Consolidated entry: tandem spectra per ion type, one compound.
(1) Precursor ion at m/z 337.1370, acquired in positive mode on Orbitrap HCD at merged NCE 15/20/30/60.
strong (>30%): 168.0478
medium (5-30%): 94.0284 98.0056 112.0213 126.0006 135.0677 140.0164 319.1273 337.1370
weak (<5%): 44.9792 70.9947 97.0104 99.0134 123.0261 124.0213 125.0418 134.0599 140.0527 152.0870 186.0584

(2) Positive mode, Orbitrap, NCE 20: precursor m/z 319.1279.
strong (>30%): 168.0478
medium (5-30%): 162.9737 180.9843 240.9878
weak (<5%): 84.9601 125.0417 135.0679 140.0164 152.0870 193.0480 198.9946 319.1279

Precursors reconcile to 336.1297 from 337.1370 as [M+H]+; 336.1312 from 319.1279 as [M+H-H2O]+.
Question: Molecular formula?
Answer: C17H21FN2O2S
Question: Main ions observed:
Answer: from the [M+H-H2O]+ precursor, 168.0478 C8H10NOS+; 135.0679 C8H9NO+
Question: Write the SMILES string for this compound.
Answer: C(C)(O)(CNCc1cnc(C2CCCO2)s1)c1ccc(F)cc1
